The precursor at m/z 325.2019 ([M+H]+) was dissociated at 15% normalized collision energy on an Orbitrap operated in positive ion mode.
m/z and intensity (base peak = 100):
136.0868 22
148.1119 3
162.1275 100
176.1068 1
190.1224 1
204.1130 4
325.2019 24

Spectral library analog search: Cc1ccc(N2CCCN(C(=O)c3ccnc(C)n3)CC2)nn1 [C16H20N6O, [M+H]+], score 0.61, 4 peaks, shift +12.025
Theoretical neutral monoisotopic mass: 324.1950
Which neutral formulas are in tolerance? C11H28N6O3S (+0.8 ppm), C19H24N4O (-1.2 ppm), C14H24F4N4 (+2.8 ppm), C16H33FOS2 (-3.3 ppm), C16H30F2O2S (+3.6 ppm); 12 CHNOPSFCl formulas within 5 ppm
Formula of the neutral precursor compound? C19H24N4O
Write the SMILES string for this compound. CCC(Nc1ccc(C)cc1C)C(=O)NN=Cc1cccc(C)n1
Any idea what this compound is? 2-(2,4-dimethylanilino)-N'-[(6-methyl-2-pyridinyl)methylene]butanohydrazide
